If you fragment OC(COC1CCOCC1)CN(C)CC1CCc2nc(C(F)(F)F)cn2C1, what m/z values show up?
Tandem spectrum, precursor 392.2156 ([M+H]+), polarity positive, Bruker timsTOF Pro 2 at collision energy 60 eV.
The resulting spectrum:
s (above 30% of base peak): 102.0923; 118.0872 | m (5-30%): 83.0496; 84.0814; 149.0329; 150.0419; 171.0752; 175.0474; 181.0581; 183.0740; 185.0893; 191.0808; 201.0658; 203.0793; 205.0947; 308.1581 | w (below 5%): 85.0652; 130.0347; 143.0423; 189.0617
Ion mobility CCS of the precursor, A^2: 183.4
